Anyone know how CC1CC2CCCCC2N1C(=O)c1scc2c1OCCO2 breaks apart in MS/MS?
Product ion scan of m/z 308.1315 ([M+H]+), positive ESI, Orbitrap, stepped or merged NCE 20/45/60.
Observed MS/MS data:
67.0539 Th, 4
81.0695 Th, 10
113.0052 Th, 10
141.0003 Th, 6
142.9795 Th, 3
168.9952 Th, 100
186.0217 Th, 4
308.1318 Th, 52
